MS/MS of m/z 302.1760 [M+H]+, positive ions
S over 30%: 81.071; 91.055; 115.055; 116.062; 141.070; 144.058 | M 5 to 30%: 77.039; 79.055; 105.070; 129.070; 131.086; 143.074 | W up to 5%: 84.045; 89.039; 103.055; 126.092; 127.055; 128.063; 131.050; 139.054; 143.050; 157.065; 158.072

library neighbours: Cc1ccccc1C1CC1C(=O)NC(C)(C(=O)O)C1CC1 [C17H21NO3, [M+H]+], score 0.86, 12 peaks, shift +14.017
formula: C18H23NO3
diagnostic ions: 91.055 = benzyl/tropylium, 77.039 = phenyl
smiles: Cc1ccccc1C1CC1C(=O)NC1CCC(C(=O)O)CC1
instrument: Bruker timsTOF Pro 2
collision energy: 60 eV
ccs: 178.8
